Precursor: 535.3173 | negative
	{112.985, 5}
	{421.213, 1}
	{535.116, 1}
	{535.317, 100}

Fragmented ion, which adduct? [M-H]-. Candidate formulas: C27H45ClN6O3 (+0.8 ppm), C17H45FN10O6S (+3.3 ppm), C33H40N6O (-3.3 ppm); 84 CHNOPSFCl formulas within 5 ppm. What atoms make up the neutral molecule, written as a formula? C33H40N6O. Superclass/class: Organoheterocyclic compounds > Benzimidazoles > Phenylbenzimidazoles. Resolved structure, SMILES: CN1CCN(c2ccc3nc(-c4ccc5nc(-c6cc(C(C)(C)C)c(O)c(C(C)(C)C)c6)[nH]c5c4)[nH]c3c2)CC1. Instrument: Orbitrap ID-X. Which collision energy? 20% (normalized).
